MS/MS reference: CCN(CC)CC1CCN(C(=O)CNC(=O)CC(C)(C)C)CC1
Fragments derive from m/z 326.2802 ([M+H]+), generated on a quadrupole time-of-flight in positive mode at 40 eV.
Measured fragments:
98.0968 100 C6H12N+
228.2080 17 C12H26N3O+
99.0809 8 C6H11O+
155.1184 6 C8H15N2O+
